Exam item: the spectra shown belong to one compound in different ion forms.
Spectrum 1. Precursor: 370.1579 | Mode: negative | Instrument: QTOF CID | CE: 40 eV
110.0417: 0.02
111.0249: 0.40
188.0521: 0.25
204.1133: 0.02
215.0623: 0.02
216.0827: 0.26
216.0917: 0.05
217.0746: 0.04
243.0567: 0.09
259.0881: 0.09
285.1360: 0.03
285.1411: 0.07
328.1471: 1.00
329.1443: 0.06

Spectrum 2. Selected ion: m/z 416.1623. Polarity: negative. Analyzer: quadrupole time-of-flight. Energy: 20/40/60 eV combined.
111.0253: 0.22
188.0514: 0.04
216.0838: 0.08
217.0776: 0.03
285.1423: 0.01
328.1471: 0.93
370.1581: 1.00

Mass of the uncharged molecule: 371.1652 from 370.1579 as [M-H]-, 371.1641 from 416.1623 as [M+HCOO]-.
Formula	C20H22FN3O3
Fragments	from the [M+HCOO]- precursor, 370.1581 C20H21FN3O3-; 328.1471 C18H19FN3O2-; 188.0514 C11H7FNO-; 111.0253 C6H4FO-
Smiles	CC(=O)N1CCCC(C(=O)NCc2ccc(Oc3cccc(F)c3)nc2)C1
Name	1-acetyl-N-{[6-(3-fluorophenoxy)pyridin-3-yl]methyl}piperidine-3-carboxamide
